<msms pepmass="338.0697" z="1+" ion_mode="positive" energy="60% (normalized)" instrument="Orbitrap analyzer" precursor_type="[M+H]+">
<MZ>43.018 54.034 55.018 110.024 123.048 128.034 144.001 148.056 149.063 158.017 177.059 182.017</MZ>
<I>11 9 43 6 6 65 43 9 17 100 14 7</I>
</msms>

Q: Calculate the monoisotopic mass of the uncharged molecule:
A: 337.0629
Q: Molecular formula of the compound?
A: C15H13ClFN3O3
Q: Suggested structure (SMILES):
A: Cc1cc(C(=O)N2CC(C(=O)Nc3ccc(F)c(Cl)c3)C2)no1
